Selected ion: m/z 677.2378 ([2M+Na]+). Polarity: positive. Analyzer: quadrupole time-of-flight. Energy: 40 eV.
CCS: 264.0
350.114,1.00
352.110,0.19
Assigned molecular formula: C16H22ClNO4. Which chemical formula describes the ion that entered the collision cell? C32H44Cl2N2NaO8+.
